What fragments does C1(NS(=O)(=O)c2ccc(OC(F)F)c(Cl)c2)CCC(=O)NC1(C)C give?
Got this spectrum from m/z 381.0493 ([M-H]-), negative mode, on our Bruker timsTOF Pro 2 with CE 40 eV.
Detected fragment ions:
+++ 30-100%	255.965 [C7H5ClF2NO3S-]
++ 5-30%	192.003, 240.954 [C7H4ClF2O3S-], 381.050 [C14H16ClF2N2O4S-]
+ 0-5%	126.995, 140.998, 171.997, 205.969 [C6H5ClNO3S-]
